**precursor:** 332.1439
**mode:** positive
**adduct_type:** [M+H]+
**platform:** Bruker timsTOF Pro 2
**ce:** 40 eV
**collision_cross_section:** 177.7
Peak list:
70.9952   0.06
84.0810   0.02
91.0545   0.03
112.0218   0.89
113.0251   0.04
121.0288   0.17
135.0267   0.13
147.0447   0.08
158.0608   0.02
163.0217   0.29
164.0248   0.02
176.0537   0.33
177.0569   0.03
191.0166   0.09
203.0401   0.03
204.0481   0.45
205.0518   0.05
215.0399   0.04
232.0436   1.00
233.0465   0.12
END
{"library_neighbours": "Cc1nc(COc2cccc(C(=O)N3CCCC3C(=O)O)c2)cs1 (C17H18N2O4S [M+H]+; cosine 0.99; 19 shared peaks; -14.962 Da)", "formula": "C17H21N3O2S", "precursor_ion": "C17H22N3O2S+", "diagnostic_ions": "84.0810 = tetrahydropyridinium (piperidine type)", "smiles": "Cc1nc(COc2cccc(C(=O)N3CCCC(N)C3)c2)cs1"}
